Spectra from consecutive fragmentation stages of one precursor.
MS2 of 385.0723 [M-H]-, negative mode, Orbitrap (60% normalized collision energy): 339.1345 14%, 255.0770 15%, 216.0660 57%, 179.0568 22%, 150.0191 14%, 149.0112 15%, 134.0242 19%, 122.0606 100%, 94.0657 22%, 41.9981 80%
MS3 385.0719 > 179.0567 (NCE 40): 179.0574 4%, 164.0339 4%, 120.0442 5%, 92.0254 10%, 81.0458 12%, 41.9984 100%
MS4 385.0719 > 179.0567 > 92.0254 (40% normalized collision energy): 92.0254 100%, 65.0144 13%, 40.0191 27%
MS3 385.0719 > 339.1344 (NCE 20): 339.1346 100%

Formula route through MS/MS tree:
C16H13N6O4S- -(C9H6N2O2S)-> C7H7N4O2- -(C3H5NO2)-> C4H2N3-
1. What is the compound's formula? C16H14N6O4S
2. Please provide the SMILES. Cn1ccnc1C1(CNC(=O)c2cc3cc[nH]c(=O)c3s2)NC(=O)NC1=O
